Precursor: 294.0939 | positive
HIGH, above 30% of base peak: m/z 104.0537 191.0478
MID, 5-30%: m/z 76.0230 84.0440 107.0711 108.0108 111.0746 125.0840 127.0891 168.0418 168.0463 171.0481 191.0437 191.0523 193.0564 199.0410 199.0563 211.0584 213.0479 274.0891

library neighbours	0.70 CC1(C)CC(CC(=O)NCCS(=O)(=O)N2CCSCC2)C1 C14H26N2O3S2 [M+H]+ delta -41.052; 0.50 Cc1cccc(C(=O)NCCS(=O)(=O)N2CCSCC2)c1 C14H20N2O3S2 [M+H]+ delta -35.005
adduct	[M+H]+
neutral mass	293.0868
formula	C10H19N3O3S2
rdbe	3
groups	sulfonamide, urea, thioether
smiles	O=C(NCCS(=O)(=O)N1CCSCC1)NC1CC1
instrument	Bruker timsTOF Pro 2
collision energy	20/40/60 eV combined
